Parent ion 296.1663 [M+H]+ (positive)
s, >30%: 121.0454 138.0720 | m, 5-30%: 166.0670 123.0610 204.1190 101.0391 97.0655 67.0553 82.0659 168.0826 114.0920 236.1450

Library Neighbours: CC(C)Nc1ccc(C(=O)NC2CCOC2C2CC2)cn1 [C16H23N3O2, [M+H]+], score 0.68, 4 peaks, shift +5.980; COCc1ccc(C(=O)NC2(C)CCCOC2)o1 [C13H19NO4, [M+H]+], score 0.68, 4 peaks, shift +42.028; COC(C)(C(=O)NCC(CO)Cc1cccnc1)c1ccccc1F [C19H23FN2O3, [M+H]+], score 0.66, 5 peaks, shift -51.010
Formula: C16H22FNO3
Smiles: c1cccc(F)c1C(C)(OC)C(=O)NC1CCCC1OC
Instrument: Bruker timsTOF Pro 2
Collision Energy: 40 eV
Ccs: 164.9
